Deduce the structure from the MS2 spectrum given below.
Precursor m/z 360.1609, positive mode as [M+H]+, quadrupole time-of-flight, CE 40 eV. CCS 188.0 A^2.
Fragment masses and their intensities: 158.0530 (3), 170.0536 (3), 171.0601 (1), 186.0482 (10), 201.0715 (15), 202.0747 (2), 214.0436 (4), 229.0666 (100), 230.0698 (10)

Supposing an [M+H]+ ion, M works out to 360.1609 - 1.0073 = 359.1536 Da.
Mass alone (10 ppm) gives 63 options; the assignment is C20H22FNO4, error +0.9 ppm, RDBE 10.
Annotated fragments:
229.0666 C14H10FO2+, loss of C6H13NO2
214.0436 C13H7FO2+, loss of C7H16NO2
201.0715 C13H10FO+, loss of C7H13NO3
186.0482 C12H7FO+, loss of C8H16NO3
170.0536 C12H7F+, loss of C8H16NO4
Substructure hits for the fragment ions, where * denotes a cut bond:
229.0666 *C(=O)c1ccc(-c2ccc(OC)cc2)cc1F
214.0436 *Oc1ccc(-c2ccc(C(*)=O)c(F)c2)cc1
201.0715 *c1ccc(-c2ccc(OC)cc2)cc1F
186.0482 *Oc1ccc(-c2ccc(*)c(F)c2)cc1
Formula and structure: C20H22FNO4; COCC1CN(C(=O)c2ccc(-c3ccc(OC)cc3)cc2F)CCO1
